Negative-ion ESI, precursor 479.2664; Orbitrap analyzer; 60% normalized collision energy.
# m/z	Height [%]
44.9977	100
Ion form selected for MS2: [M+HCOO]-
Elemental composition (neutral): C26H34N4O2
RDBE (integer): 12
Structure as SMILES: NC(=O)C1CCCN(c2ccc(C(=O)NC3CCN(CCc4ccccc4)CC3)cc2)C1
